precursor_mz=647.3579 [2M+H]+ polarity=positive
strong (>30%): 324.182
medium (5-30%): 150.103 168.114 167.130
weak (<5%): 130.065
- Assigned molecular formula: C18H21N5O
- What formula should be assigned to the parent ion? C36H43N10O2+
- Major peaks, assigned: 324.182 C18H22N5O+; 167.130 C8H15N4+; 150.103 C8H12N3+
- Total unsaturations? 11
- Please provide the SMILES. CCc1nnc2n1CC(NC(=O)CCc1ccc(C#N)cc1)CC2
- MS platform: Bruker timsTOF Pro 2
- Which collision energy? 60 eV
- Collision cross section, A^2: 236.8
